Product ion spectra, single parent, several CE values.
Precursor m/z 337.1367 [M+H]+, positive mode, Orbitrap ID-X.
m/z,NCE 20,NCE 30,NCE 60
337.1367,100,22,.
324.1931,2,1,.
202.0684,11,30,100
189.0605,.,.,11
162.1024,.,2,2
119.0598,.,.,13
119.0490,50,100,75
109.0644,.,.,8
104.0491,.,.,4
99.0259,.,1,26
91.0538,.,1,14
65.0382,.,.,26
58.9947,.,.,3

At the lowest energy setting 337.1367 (C20H21N2OS+) is the base peak; at the highest, 202.0684 (C12H12NS+) is.
Label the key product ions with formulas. 202.0684 C12H12NS+, 189.0605 C11H11NS+, 119.0490 C8H7O+, 91.0538 C7H7+
What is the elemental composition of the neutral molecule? C20H20N2OS
Connectivity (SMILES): C(Cc1sc(-c2ccccc2)nc1C)NC(=O)c1ccc(C)cc1
